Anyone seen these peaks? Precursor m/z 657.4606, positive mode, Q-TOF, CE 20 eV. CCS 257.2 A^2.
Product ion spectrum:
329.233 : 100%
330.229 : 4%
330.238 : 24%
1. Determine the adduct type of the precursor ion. [2M+H]+
2. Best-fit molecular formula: C19H28N4O
3. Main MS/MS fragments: 329.233 C19H29N4O+
